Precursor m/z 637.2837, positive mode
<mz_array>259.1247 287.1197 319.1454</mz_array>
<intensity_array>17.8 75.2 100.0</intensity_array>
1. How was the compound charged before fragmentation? [2M+H]+
2. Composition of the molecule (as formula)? C17H19FN2O3
3. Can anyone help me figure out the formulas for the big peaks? 319.1454 C17H20FN2O3+
4. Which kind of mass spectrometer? Bruker timsTOF Pro 2
5. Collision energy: 40 eV
6. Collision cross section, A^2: 237.3
